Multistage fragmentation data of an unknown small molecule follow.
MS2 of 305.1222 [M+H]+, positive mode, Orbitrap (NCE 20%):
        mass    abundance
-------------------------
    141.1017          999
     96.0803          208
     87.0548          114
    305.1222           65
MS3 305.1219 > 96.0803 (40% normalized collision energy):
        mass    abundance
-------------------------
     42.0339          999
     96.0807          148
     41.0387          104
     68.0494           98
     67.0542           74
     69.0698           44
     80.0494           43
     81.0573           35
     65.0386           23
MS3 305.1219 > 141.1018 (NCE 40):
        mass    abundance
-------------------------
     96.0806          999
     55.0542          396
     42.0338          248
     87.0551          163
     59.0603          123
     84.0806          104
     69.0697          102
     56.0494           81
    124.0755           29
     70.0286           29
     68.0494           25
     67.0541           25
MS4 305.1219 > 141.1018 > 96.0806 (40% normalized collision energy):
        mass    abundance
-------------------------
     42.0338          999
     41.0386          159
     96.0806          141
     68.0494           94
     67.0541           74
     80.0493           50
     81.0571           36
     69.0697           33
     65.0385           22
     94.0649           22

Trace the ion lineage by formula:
C12H16F3N4O2+ -(C6H6F3N3O2)-> C6H10N+
C12H16F3N4O2+ -(C5H3F3N2O)-> C7H13N2O+ -(CH3NO)-> C6H10N+
Provide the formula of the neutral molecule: C12H15F3N4O2. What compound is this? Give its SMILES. NC(=O)CN1CCC(Oc2nccc(C(F)(F)F)n2)CC1.
